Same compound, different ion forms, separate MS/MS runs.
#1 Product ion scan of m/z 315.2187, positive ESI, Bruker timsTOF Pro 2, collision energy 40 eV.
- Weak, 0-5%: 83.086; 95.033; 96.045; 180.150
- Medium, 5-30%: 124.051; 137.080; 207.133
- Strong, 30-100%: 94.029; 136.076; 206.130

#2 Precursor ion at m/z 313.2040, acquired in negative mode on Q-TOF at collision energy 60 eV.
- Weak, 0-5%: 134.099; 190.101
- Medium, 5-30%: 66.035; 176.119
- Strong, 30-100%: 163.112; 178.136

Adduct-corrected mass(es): 314.2114 from 315.2187 as [M+H]+, 314.2113 from 313.2040 as [M-H]-.
FORMULA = C18H26N4O
FRAGMENTS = from the [M+H]+ precursor, 206.130 C11H16N3O+, 136.076 C8H10NO+, 124.051 C5H6N3O+, 94.029 C5H4NO+, 83.086 C6H11+
SMILES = c1(C(=O)Nc2cc(C3CCCCC3)nn2C)cccn1C(C)C
